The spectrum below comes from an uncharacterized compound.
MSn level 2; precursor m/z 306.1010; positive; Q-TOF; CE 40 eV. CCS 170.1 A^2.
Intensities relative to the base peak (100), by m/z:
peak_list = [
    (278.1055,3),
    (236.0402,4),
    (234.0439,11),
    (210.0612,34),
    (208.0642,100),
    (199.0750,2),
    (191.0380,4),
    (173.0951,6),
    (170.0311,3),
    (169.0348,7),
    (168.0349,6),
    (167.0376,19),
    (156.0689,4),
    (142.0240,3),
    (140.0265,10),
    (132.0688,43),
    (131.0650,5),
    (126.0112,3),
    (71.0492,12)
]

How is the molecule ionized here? [M+H]+. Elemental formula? C15H16ClN3O2. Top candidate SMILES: C1CCOC1C(=O)Nc1cc(C)nn1-c1ccc(Cl)cc1.
